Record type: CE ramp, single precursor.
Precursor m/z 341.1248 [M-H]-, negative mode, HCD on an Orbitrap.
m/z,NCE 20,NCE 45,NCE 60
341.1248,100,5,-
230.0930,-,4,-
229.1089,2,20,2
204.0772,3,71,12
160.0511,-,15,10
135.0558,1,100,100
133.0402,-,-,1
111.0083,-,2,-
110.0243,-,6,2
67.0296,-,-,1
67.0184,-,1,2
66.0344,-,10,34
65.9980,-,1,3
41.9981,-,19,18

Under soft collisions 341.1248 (C17H17N4O4-) leads; under hard collisions 135.0558 (C7H7N2O-) leads.
fragments	229.1089 C12H13N4O-, 204.0772 C10H10N3O2-, 160.0511 C8H6N3O-, 135.0558 C7H7N2O-, 66.0344 C4H4N-, 41.9981 CNO-
formula	C17H18N4O4
smiles	O=C(c1ccoc1)N1CCN(C(=O)c2cc(=O)[nH]c(C3CC3)n2)CC1
